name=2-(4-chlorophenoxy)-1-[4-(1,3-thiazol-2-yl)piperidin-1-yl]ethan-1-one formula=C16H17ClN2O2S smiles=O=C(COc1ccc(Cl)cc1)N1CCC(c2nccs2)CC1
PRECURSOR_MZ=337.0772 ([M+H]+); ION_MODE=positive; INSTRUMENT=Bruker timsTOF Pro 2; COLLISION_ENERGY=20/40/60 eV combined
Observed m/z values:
96.082 5
111.000 9
112.022 37
113.019 5
125.030 13
126.038 7
138.038 8
141.012 6
167.065 14
169.080 8
319.067 6
337.078 100
Collision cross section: 169.9
